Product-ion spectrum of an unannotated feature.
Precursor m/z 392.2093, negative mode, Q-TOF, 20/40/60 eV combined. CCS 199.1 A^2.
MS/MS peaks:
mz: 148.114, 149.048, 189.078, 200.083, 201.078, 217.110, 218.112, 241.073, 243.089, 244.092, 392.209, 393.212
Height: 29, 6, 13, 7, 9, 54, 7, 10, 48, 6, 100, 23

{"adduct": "[M-H]-", "formula": "C22H27N5O2", "smiles": "CCc1cccc(CC)c1NC(=O)CCc1c(C)nc2c(C(N)=O)cnn2c1C"}
